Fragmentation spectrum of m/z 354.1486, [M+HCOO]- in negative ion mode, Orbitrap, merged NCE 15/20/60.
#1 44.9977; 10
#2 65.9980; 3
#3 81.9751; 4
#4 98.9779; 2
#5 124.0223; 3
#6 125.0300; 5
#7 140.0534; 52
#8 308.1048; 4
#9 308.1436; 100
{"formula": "C15H23N3O2S", "fragments": "308.1436 C15H22N3O2S-, 140.0534 C7H10NS-, 125.0300 C6H7NS-", "smiles": "CC(NC(=O)C1CCCC(=O)N1)c1nc(C(C)(C)C)cs1"}
